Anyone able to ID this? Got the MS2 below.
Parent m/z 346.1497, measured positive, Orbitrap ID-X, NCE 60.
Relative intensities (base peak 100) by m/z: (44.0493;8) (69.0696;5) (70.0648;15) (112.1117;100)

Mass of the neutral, [M+H]+ basis: 346.1497 - 1.0073 = 345.1424 Da
Candidates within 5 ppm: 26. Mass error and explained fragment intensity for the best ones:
C15H23NO8 +0.2 ppm, 100%
C17H20FN5S +0.2 ppm, 100%
C16H19N5O4 -3.7 ppm, 100%
Candidates C17H20FN5S and C15H23NO8 share identical fragment coverage; final call C17H20FN5S (+0.2 ppm, RDBE 10).
How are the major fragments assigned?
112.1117 C7H14N+, loss of C10H7FN4S
70.0648 C4H8N+, loss of C13H13FN4S
69.0696 C5H9+, loss of C12H12FN5S
44.0493 C2H6N+, loss of C15H15FN4S
Fragment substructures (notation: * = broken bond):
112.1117 *CN1CCC(C)CC1
All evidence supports C17H20FN5S with the connectivity CC1CCN(Cc2nnc3n2N=C(c2ccc(F)cc2)CS3)CC1.
